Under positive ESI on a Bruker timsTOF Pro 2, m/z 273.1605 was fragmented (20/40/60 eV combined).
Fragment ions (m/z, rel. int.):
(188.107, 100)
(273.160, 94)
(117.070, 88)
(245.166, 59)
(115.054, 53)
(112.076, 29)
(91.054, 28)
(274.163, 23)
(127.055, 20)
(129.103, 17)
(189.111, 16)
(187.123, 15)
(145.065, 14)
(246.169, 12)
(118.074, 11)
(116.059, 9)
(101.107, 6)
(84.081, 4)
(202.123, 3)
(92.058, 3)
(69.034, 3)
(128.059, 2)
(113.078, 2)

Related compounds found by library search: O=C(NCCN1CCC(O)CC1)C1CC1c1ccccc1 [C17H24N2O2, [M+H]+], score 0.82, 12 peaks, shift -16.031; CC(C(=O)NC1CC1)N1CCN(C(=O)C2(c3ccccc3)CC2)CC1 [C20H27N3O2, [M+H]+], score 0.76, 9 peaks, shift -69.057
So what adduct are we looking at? [M+H-NH3]+
Formula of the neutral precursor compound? C16H23N3O2
What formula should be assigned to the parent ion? C16H21N2O2+
Fragment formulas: 245.166 C15H21N2O+; 188.107 C12H14NO+; 117.070 C9H9+
Compound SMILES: CC1(C)C(=O)NCCN1C(=O)CCC(N)c1ccccc1
